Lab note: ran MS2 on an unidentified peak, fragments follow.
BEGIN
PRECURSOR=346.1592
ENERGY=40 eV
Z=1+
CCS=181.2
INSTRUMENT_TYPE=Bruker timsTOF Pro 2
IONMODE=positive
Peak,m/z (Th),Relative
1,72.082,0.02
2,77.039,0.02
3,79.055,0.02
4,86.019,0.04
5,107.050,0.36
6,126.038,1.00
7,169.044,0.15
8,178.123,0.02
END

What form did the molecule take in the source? [M+H]+. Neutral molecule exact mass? 345.1511. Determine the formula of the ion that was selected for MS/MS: C18H24N3O2S+. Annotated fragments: 169.044 C7H9N2OS+, 126.038 C6H8NS+, 107.050 C7H7O+. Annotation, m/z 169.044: C7H9N2OS+. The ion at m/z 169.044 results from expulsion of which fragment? C11H15NO. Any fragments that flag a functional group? 77.039 = phenyl. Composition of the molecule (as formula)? C18H23N3O2S. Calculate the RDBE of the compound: 9. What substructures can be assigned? urea; benzene ring; thiazole. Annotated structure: Cc1nc(CNC(=O)N2Cc3ccccc3OC(C)(C)C2)sc1C.
